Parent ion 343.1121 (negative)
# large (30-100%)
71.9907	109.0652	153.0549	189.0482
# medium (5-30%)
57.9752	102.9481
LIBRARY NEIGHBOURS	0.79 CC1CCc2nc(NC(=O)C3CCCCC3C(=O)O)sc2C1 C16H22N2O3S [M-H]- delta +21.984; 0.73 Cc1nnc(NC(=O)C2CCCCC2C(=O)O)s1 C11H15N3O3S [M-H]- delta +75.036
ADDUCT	[M-H]-
FORMULA	C18H20N2O3S
SMILES	Cc1ccc(-c2csc(NC(=O)C3CCCCC3C(=O)O)n2)cc1
INSTRUMENT	Orbitrap ID-X
COLLISION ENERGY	60% (normalized)
